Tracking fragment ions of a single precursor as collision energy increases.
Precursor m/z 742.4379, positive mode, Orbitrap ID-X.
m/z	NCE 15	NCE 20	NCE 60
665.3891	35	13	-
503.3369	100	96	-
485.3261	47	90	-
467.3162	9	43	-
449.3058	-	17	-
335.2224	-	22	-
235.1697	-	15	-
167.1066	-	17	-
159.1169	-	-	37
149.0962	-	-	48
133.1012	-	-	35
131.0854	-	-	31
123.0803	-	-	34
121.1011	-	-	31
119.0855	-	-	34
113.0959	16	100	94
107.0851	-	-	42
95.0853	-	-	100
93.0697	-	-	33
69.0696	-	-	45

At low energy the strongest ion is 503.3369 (C30H47O6+), but at high energy 95.0853 (C7H11+) outgrows it.
Q: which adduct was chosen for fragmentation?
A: [M+NH4]+
Q: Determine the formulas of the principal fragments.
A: 665.3891 C36H57O11+, 503.3369 C30H47O6+, 485.3261 C30H45O5+, 467.3162 C30H43O4+, 449.3058 C30H41O3+, 335.2224 C20H31O4+, 235.1697 C15H23O2+, 167.1066 C10H15O2+
Q: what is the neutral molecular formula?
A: C38H60O13
Q: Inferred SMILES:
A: CC(=O)OC(C)(C)CCC(=O)C(C)(O)C1C(O)CC2(C)C3CC=C4C(CC(O)C(OC5OC(CO)C(O)C(O)C5O)C4(C)C)C3(C)C(=O)CC12C
